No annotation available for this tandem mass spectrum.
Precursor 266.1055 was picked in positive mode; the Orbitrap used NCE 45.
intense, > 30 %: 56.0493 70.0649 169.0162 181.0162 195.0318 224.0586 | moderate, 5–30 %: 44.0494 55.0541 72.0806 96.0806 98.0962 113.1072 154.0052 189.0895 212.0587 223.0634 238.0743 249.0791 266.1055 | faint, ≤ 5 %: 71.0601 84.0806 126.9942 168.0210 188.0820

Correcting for [M+H]+, the parent compound comes out at 266.1055 - 1.0073 = 265.0982 Da.
Of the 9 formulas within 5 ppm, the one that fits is C13H16ClN3O (+0.1 ppm, RDBE 7).
Product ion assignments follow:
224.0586 C10H11ClN3O+, loss of C3H6
195.0318 C9H8ClN2O+, loss of C4H9N
181.0162 C8H6ClN2O+, loss of C5H11N
169.0162 C7H6ClN2O+, loss of C6H11N
56.0493 C3H6N+, loss of C10H11ClN2O
Substructure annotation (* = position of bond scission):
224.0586 *CN(CCN*)c1nc2cc(Cl)ccc2o1
169.0162 *N(*)c1nc2cc(Cl)ccc2o1
All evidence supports C13H16ClN3O with the connectivity CC1CCN(c2nc3cc(Cl)ccc3o2)CCN1.
